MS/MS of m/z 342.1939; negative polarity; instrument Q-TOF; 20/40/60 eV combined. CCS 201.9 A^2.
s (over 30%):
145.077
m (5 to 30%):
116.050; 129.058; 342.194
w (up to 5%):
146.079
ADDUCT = [M-H]-
NEUTRAL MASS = 343.2008
PRECURSOR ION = C18H24N5O2-
FORMULA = C18H25N5O2
RDBE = 9
GROUPS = amide, tertiary amine, urea, benzene ring, indole, piperidine
SMILES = CNC(=O)CN1CCC(NC(=O)NCc2cc3ccccc3[nH]2)CC1
